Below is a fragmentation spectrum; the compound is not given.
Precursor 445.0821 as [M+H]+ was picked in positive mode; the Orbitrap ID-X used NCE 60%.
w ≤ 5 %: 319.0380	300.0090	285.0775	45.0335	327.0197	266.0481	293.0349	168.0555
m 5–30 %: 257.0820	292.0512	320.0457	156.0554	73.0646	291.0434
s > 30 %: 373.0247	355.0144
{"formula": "C21H18Cl2N4O3", "groups": "ester, methoxy, benzene ring, aryl chloride", "smiles": "COCC(C)OC(=O)c1c(N)n(-c2cc(Cl)cc(Cl)c2)c2nc3ccccc3nc12"}
